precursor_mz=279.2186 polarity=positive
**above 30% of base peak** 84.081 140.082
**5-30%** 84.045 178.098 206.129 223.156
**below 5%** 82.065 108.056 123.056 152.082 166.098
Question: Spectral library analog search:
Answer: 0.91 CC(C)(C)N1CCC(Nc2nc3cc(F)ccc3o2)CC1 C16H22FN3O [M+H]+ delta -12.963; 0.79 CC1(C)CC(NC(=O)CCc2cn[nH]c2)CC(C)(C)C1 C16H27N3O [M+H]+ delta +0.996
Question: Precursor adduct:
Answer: [M+H]+
Question: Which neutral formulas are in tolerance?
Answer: C12H27FN4O2 (-1.7 ppm), C15H26N4O (+2.4 ppm), C13H31N2O2P (-3.6 ppm), C14H31ClN2O (-4.2 ppm), C14H30O5 (+7.2 ppm); 7 CHNOPSFCl formulas within 10 ppm
Question: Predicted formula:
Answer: C15H26N4O
Question: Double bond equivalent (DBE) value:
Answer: 5
Question: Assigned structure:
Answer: n1c(OC)cc(C)nc1NC1CCN(C(C)(C)C)CC1
Question: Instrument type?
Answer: Bruker timsTOF Pro 2
Question: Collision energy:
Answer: 40 eV
Question: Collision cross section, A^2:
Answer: 162.5
